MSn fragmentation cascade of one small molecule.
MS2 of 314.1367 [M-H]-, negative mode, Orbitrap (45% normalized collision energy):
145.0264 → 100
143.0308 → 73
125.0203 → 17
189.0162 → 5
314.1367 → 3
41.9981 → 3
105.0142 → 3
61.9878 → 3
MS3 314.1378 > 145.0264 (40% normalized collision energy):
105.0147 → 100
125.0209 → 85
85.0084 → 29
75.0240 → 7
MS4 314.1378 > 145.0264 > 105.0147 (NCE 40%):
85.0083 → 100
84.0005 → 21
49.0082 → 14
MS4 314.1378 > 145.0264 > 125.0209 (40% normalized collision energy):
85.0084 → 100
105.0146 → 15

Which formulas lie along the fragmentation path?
C16H19F3NO2- -(C9H15NO2)-> C7H4F3- -(F2H2)-> C7H2F-
C16H19F3NO2- -(C9H15NO2)-> C7H4F3- -(FH)-> C7H3F2-
- Top-ranked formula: C16H20F3NO2
- Translate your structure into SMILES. O=C(NC(C)(C)C1CCOCC1)c1ccc(C(F)F)c(F)c1
